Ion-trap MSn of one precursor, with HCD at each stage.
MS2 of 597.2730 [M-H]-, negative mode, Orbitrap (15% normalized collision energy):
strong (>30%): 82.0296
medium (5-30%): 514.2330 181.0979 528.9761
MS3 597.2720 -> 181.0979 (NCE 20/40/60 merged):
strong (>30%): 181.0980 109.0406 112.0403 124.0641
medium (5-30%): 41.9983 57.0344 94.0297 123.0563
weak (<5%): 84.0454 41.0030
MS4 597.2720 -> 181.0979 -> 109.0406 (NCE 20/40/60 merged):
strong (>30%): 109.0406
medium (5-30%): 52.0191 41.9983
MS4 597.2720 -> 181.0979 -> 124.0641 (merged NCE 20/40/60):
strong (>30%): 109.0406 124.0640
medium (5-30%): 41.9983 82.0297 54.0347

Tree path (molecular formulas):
C31H38FN4O7- -(C22H25FN2O5)-> C9H13N2O2- -(C4H8O)-> C5H5N2O-
C31H38FN4O7- -(C22H25FN2O5)-> C9H13N2O2- -(C3H5O)-> C6H8N2O-
Question: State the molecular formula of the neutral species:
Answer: C31H39FN4O7
Question: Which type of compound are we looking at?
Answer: Carboxylic acid derivatives
Question: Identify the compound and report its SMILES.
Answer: CCOC(=O)C=CC(CC1CCNC1=O)NC(=O)C(CC(=O)C(NC(=O)c1cc(C)on1)C(C)C)Cc1ccc(F)cc1
Question: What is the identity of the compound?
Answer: Rupintrivir
